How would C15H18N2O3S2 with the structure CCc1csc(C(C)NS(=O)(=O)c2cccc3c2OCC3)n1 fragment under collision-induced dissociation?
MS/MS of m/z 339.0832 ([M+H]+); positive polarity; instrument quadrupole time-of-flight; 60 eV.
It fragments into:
70.9955 6
72.0036 4
85.0113 9
87.0269 16
91.0549 6
125.0299 100
140.0534 75
